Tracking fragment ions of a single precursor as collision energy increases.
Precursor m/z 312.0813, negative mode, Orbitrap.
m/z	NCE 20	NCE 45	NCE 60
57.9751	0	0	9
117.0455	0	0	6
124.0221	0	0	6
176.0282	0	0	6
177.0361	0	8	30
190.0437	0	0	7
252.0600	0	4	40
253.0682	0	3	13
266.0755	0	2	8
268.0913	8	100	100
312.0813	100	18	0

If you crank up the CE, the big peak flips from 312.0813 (C16H14N3O2S-) to 268.0913 (C15H14N3S-).
The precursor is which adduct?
[M-H]-
For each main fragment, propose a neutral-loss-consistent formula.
268.0913 C15H14N3S-, 252.0600 C14H10N3S-
Provide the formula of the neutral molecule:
C16H15N3O2S
What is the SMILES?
Cc1nc(Nc2ccc(C(=O)O)cc2)c2c(C)c(C)sc2n1
